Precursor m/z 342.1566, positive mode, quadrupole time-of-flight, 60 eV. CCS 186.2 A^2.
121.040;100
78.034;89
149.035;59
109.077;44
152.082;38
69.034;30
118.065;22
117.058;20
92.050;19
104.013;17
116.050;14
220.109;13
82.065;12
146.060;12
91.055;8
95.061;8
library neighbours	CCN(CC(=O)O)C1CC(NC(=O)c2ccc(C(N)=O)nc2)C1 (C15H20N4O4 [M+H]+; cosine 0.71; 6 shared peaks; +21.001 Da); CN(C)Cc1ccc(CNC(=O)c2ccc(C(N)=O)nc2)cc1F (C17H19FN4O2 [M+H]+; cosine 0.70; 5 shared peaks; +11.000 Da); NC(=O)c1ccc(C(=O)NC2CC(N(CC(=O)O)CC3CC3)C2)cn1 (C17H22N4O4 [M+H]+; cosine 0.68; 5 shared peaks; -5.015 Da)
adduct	[M+H]+
neutral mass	341.1488
formula	C17H19N5O3
fragments	149.035 C7H5N2O2+; 121.040 C6H5N2O+; 78.034 C5H4N+
smiles	NC(=O)c1ccc(C(=O)N2CCCC(c3noc(C4CC4)n3)C2)cn1
